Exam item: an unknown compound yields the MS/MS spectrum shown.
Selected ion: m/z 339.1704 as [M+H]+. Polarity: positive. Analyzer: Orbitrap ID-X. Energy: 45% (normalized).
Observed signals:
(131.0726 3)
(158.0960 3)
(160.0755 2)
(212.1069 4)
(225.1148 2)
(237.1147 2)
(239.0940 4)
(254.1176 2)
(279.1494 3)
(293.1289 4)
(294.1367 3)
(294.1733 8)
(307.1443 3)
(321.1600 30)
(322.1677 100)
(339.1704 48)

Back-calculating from [M+H]+, 339.1704 - 1.0073 yields a neutral mass of 338.1631 Da.
There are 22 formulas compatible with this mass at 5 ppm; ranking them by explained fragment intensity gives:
C20H22N2O3 +0.2 ppm, 99%
C11H24FN6O3P -0.1 ppm, 93%
C12H24ClFN6O2 -0.6 ppm, 93%
Consensus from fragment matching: C20H22N2O3 (+0.2 ppm error, RDBE 11).
So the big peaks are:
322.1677 C20H22N2O2+, loss of HO
321.1600 C20H21N2O2+, loss of water (H2O)
294.1733 C19H22N2O+, loss of CHO2
293.1289 C18H17N2O2+, loss of C2H6O
279.1494 C18H19N2O+, loss of C2H4O2
239.0940 C15H13NO2+, loss of C5H10NO
212.1069 C14H14NO+, loss of C6H9NO2
These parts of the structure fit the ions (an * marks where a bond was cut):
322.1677 *[N+]12CC=CC34CCC5C(CC1)c1ccc(OC)cc1N(C(=O)C3)C542
321.1600 *[N+]12CC=CC34CCC5C(CC1)c1ccc(OC)cc1N(C(=O)C3)C542
Conclusion: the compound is COc1ccc2c(c1)N1C(=O)CC34C=CC[N+]5([O-])CCC2C(CC3)C145, formula C20H22N2O3.
Class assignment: Organoheterocyclic compounds / Quinolizines
